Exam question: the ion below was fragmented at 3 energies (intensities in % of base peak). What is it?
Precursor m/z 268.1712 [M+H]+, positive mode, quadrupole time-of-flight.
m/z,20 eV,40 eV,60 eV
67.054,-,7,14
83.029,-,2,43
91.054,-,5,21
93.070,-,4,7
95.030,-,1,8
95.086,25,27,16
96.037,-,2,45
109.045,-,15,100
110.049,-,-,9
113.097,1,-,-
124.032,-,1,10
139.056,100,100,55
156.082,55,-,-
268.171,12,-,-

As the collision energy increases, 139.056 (C8H8FO+) gives way to 109.045 (C7H6F+) as the dominant ion.
1. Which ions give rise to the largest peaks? 156.082 C8H11FNO+, 139.056 C8H8FO+, 109.045 C7H6F+, 96.037 C6H5F+, 95.086 C7H11+, 91.054 C7H7+, 83.029 C5H4F+, 67.054 C5H7+
2. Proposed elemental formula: C15H22FNO2
3. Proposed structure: COc1ccc(F)c(CNC2(CCO)CCCC2)c1
